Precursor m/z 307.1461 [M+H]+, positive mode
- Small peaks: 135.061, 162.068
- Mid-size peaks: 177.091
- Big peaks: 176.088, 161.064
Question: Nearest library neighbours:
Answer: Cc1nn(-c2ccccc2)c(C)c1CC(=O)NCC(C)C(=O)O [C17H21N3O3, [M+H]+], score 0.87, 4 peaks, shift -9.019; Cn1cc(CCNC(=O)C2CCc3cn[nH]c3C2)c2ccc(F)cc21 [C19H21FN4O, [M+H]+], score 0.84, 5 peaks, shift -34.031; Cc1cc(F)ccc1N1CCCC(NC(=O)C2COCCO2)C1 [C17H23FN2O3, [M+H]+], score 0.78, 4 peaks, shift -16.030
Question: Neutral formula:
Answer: C16H19FN2O3
Question: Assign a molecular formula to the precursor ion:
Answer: C16H20FN2O3+
Question: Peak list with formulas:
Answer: 176.088 C11H11FN+, 161.064 C10H8FN+
Question: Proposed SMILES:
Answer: Cn1cc(CCNC(=O)C2(O)CCOC2)c2ccc(F)cc21
Question: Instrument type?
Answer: Bruker timsTOF Pro 2
Question: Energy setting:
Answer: 40 eV
Question: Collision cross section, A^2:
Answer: 164.7
